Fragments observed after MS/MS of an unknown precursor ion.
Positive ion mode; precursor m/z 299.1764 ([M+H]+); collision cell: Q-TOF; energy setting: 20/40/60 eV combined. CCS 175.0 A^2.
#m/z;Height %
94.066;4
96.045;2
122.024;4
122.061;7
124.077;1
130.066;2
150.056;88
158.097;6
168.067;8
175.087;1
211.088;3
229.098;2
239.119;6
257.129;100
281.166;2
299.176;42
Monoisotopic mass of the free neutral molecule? 298.1681
Precursor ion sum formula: C18H23N2O2+
Major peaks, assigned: 257.129 C15H17N2O2+, 239.119 C15H15N2O+, 158.097 C11H12N+, 150.056 C8H8NO2+, 122.061 C7H8NO+
Identify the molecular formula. C18H22N2O2
Suggested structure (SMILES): Cc1cccc(C(C)C)c1NC(=O)c1coc(C2CCC2)n1
